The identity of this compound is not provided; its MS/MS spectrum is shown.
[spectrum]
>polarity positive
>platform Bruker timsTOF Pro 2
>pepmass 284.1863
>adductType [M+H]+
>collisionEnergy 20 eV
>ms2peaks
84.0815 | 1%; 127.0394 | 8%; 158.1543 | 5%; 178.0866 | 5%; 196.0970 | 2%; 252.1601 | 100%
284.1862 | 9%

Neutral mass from [M+H]+: 284.1863 - 1.0073 = 283.1790 Da.
Got 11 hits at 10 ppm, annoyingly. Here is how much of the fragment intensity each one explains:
C8H25N7O2S -0.1 ppm, 83%
C15H25NO4 +2.3 ppm, 95%
C13H27F2NOS +3.1 ppm, 95%
Tied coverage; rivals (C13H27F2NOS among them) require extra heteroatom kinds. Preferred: C15H25NO4, +2.3 ppm, RDBE 4.
Fragment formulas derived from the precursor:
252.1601 C14H22NO3+, loss of methanol (CH4O)
178.0866 C10H12NO2+, loss of C5H14O2
158.1543 C9H20NO+, loss of C6H6O3
127.0394 C6H7O3+, loss of C9H19NO
Product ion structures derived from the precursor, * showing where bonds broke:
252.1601 *C(=O)C1CC1C(=O)N1CCC(OCC(C)C)CC1
178.0866 *C(=O)C1CC1C(=O)N1CCC(*)CC1
158.1543 *N1CCC(OCC(C)C)CC1
127.0394 *C(=O)C1CC1C(=O)OC
Structure: COC(=O)C1CC1C(=O)N1CCC(OCC(C)C)CC1 (C15H25NO4).
